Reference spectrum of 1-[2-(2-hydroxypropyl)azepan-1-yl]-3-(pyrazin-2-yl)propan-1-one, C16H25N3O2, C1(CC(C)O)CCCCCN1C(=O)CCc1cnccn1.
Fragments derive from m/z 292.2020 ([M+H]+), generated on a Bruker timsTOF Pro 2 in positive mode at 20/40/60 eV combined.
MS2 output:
79.029 <7> = C4H3N2+
80.049 <4> = C5H6N+
98.097 <6> = C6H12N+
107.061 <64> = C6H7N2+
135.056 <100> = C7H7N2O+
140.143 <6> = C9H18N+
158.154 <7> = C9H20NO+
274.192 <10> = C16H24N3O+
292.202 <15> = C16H26N3O2+
CCS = 169.2
